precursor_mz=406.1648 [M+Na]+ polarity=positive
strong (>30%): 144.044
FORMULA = C20H22FN5O2
RDBE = 12
SMILES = CNC(=O)CCCN(C)C(=O)c1cnn(-c2ccccc2F)c1-n1cccc1
INSTRUMENT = Orbitrap ID-X
COLLISION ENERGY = 60% (normalized)
